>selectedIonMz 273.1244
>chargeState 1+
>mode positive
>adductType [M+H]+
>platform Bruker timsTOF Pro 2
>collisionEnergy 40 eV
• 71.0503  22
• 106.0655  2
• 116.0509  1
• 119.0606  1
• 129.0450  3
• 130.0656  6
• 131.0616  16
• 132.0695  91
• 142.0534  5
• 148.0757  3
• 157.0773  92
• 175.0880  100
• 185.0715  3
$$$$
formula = C15H16N2O3
smiles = Cc1cnc(-c2ccccc2NC(=O)C2CCCO2)o1
